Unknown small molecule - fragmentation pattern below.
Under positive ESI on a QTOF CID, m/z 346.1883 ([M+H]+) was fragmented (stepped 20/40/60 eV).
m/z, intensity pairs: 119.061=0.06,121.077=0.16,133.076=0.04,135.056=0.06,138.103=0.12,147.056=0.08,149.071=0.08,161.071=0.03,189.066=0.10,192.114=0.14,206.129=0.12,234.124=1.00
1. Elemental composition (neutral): C17H23N5O3
2. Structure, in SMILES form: c1conc1CN(C)C(=O)C1CCC(=O)N(CC)C1c1cnn(C)c1
